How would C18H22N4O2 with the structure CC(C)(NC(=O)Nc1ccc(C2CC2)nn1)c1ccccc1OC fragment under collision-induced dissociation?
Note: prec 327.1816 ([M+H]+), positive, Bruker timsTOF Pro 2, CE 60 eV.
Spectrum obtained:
> 30 %: m/z 91.055, 121.066
5–30 %: m/z 77.039, 79.030, 92.050, 107.052, 108.057, 109.077, 115.055, 119.061, 136.087, 162.068
